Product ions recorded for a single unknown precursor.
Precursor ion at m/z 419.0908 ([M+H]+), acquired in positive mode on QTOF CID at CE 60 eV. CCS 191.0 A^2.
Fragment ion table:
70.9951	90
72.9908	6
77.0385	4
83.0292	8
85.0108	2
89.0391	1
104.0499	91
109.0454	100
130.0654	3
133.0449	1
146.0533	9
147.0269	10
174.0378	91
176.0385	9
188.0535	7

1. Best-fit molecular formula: C20H19FN2O3S2
2. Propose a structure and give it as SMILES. CN(Cc1ccccc1F)C(=O)CS(=O)(=O)Cc1csc(-c2ccccc2)n1
